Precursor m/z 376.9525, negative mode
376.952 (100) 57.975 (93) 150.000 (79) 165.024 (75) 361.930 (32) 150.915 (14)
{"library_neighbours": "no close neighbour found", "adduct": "[M-H]-", "formula": "C14H11BrN4S2", "precursor_ion": "C14H10BrN4S2-", "fragments": "361.930 C13H7BrN4S2-", "smiles": "CSc1cnc(Nc2nc(-c3ccc(Br)cc3)cs2)nc1", "instrument": "Orbitrap ID-X, MSn scans merged into one pseudo-MS2", "collision_energy": "merged NCE 20/40/45/60"}
